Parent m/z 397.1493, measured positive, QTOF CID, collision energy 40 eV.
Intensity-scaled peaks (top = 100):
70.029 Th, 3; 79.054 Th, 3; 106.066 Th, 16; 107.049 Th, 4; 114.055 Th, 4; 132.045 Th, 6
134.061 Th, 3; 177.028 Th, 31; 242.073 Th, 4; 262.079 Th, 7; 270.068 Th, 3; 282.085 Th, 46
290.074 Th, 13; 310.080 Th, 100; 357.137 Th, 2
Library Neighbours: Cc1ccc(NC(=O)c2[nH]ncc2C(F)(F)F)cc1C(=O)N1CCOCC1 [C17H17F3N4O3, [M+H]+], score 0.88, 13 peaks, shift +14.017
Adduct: [M+H]+
Candidate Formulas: C18H19F3N4O3 (+2.8 ppm), C14H23F6N2O2P (+4.8 ppm), C10H27ClF2N8S2 (-9.2 ppm); 146 CHNOPSFCl formulas within 10 ppm
Formula: C18H19F3N4O3
Fragments: 310.080 C14H11F3N3O2+; 282.085 C13H11F3N3O+; 177.028 C6H4F3N2O+
Neutral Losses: C4H9NO (morpholine) to 310.080
Smiles: Cc1ccc(NC(=O)c2c(C(F)(F)F)n[nH]c2C)cc1C(=O)N1CCOCC1
